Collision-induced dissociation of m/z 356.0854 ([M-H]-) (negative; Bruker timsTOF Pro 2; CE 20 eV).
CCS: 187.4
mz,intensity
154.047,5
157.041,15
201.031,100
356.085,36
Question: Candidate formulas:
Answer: C18H13F2N3O3 (+0.5 ppm), C13H14ClF2N7O (+2.9 ppm), C15H20ClF4NS (-4.0 ppm), C11H21F5NO2PS (-6.7 ppm); 103 CHNOPSFCl formulas within 10 ppm
Question: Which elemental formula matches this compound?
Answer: C18H13F2N3O3
Question: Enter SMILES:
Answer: O=C(Cn1c(=O)[nH]c2ccccc2c1=O)N1CCc2c(F)cc(F)cc21
